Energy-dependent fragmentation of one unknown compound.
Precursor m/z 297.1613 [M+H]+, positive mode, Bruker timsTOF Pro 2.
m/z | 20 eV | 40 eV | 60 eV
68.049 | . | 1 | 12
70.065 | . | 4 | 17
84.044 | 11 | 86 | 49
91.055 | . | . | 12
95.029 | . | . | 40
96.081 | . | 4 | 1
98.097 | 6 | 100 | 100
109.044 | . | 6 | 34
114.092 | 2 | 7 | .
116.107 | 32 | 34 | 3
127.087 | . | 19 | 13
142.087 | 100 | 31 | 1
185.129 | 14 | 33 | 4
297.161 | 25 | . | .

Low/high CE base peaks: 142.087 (C7H12NO2+) / 98.097 (C6H12N+).
formula	C15H21FN2O3
smiles	CC1CN(C(=O)NCCOc2ccc(F)cc2)CC(C)O1
name	N-[2-(4-fluorophenoxy)ethyl]-2,6-dimethylmorpholine-4-carboxamide
